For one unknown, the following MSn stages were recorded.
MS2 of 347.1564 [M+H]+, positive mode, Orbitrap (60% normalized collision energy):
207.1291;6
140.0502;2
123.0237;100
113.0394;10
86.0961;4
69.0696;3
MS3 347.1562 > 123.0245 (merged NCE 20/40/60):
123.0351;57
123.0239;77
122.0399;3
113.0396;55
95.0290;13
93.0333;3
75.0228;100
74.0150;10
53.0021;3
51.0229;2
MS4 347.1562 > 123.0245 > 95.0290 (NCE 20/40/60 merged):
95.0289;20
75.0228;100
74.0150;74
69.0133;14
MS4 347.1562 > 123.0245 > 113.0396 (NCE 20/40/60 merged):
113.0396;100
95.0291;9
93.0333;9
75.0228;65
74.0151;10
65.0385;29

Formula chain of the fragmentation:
C19H21F2N2O2+ -(C12H17FN2O)-> C7H4FO+ -(CO)-> C6H4F+
Formula	C19H20F2N2O2
Smiles	CC(C)(CNC(=O)c1cccc(F)c1)CNC(=O)c1cccc(F)c1
